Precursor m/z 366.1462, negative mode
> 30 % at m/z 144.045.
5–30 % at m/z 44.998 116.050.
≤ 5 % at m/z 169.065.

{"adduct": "[M+HCOO]-", "formula": "C19H19N3O2", "precursor_ion": "C20H20N3O4-", "fragments": "144.045 C9H6NO-; 116.050 C8H6N-", "rdbe": "12", "smiles": "CN(CCNC(=O)c1cc(=O)[nH]c2ccccc12)c1ccccc1", "instrument": "Orbitrap ID-X", "collision_energy": "NCE 60%"}
